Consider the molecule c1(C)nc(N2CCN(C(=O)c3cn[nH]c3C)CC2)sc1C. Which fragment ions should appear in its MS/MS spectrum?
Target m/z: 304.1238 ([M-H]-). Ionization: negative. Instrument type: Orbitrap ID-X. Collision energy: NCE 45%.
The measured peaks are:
- 81.0453 84% C4H5N2-
- 126.0250 52% C5H6N2S-
- 127.0330 67% C5H7N2S-
- 150.0666 38% C7H8N3O-
- 196.0903 100% C9H14N3S-
- 304.1235 59% C14H18N5OS-
